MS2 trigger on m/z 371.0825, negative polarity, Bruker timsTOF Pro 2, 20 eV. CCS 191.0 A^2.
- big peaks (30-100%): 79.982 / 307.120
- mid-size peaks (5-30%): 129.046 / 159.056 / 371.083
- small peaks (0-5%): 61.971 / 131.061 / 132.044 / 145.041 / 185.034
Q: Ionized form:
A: [M-H]-
Q: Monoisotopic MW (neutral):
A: 372.0892
Q: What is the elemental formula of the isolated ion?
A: C17H15N4O4S-
Q: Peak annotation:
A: 159.056 C9H7N2O-, 129.046 C8H5N2-, 79.982 H2NO2S-
Q: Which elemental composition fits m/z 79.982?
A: H2NO2S-
Q: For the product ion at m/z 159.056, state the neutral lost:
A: C8H8N2O3S
Q: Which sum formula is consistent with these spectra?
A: C17H16N4O4S
Q: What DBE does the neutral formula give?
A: 12
Q: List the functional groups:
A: amide, sulfonamide, benzene ring
Q: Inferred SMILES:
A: NS(=O)(=O)Cc1ccc(NC(=O)Cn2ncc(=O)c3ccccc32)cc1
